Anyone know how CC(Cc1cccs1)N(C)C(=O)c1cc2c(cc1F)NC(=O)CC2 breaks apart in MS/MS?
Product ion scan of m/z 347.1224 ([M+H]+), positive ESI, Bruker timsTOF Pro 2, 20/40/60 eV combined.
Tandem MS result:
91.055 28 C7H7+
97.011 448 C5H5S+
109.045 22 C7H6F+
122.041 20 C7H5FN+
125.042 349 C7H9S+
136.056 88 C8H7FN+
150.035 46 C8H5FNO+
164.051 77 C9H7FNO+
192.046 999 C10H7FNO2+
223.088 297 C11H12FN2O2+
249.104 55 C13H14FN2O2+
347.123 64 C18H20FN2O2S+
